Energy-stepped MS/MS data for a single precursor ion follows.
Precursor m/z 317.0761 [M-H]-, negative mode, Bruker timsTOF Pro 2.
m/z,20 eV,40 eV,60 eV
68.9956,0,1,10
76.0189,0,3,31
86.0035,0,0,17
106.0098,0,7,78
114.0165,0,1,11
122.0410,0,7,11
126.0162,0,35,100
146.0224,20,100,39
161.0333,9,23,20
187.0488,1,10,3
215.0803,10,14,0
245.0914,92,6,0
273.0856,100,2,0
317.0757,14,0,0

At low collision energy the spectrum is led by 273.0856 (C12H12F3N2O2-); at high energy, 126.0162 (C6H2F2N-) takes over.
MS2 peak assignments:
273.0856 C12H12F3N2O2-, 245.0914 C11H12F3N2O-, 215.0803 C10H10F3N2-, 161.0333 C6H4F3N2-, 146.0224 C6H3F3N-, 126.0162 C6H2F2N-, 106.0098 C6HFN-, 86.0035 C6N-
Assigned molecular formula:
C13H13F3N2O4
Which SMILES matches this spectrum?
O=C(NC1(C(=O)O)CCOCC1)c1ccc(C(F)(F)F)cn1
